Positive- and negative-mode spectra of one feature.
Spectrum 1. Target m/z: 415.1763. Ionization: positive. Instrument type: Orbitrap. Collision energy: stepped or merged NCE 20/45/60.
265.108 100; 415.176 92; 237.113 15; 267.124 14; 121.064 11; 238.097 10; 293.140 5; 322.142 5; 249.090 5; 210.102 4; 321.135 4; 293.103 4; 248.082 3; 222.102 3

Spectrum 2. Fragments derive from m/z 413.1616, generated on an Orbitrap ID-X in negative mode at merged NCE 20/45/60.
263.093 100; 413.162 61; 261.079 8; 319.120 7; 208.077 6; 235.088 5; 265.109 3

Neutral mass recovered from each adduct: 414.1690 from 415.1763 as [M+H]+, 414.1689 from 413.1616 as [M-H]-.
Question: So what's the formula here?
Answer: C24H22N4O3
Question: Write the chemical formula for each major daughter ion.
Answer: from the [M+H]+ precursor, 267.124 C15H15N4O+; 265.108 C15H13N4O+; 238.097 C14H12N3O+; 237.113 C14H13N4+; 121.064 C8H9O+
Question: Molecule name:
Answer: 6-(2-phenoxypropanoyl)-2-phenyl-5,6,7,8-tetrahydropyrazolo[1,5-a]pyrido[3,4-d]pyrimidin-9(1H)-one
Question: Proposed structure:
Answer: CC(Oc1ccccc1)C(=O)N1CCc2c(nc3cc(-c4ccccc4)[nH]n3c2=O)C1
